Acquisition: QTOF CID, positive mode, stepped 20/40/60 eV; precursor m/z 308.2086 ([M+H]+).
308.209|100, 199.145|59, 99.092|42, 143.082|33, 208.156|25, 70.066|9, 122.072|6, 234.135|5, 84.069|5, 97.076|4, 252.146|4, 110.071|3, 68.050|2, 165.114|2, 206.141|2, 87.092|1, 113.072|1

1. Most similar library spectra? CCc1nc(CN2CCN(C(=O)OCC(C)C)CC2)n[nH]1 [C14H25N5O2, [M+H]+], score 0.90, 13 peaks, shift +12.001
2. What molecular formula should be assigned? C15H25N5O2
3. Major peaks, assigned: 199.145 C10H19N2O2+, 143.082 C6H11N2O2+, 99.092 C5H11N2+
4. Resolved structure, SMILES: c1(CN2CCN(C(=O)OCC(C)C)CC2)nc(C2CC2)n[nH]1
